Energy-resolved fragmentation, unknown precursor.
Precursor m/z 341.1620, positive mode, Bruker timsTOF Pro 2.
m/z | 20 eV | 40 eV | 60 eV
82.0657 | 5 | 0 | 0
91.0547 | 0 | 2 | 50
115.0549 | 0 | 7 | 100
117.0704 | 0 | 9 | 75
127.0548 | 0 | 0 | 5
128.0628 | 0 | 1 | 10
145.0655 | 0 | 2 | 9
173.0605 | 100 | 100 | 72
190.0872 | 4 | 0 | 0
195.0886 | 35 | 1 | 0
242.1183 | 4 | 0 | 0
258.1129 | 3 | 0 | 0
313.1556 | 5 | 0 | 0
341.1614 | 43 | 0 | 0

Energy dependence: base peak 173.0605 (C11H9O2+) at low CE -> 115.0549 (C9H7+) at high CE.
What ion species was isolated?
[M+H]+
Fragment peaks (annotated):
195.0886 C8H11N4O2+; 173.0605 C11H9O2+; 128.0628 C10H8+; 117.0704 C9H9+; 115.0549 C9H7+
Which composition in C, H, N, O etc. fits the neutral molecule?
C18H20N4O3
Which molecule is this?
1-(3,7-dimethyl-1-benzofuran-2-carbonyl)-3-[(1H-1,2,3-triazol-1-yl)methyl]pyrrolidin-3-ol
In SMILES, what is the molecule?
c1(C)c(C(=O)N2CCC(O)(Cn3ccnn3)C2)oc2c(C)cccc12
